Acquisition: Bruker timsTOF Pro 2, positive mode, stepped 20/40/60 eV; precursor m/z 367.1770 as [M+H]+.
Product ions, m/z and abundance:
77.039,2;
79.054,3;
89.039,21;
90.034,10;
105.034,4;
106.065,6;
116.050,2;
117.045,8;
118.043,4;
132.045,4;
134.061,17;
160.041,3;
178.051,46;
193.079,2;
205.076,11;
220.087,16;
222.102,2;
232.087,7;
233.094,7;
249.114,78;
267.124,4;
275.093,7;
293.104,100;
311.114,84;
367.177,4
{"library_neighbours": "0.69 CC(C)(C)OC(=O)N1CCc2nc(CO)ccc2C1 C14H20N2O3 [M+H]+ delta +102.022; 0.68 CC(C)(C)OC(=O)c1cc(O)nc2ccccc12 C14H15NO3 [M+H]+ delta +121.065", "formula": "C20H22N4O3", "groups": "amide; carbamate; benzene ring; pyrazole", "smiles": "CC(C)(C)OC(=O)NCc1ccc(C(=O)Nc2cccc3cn[nH]c23)cc1"}
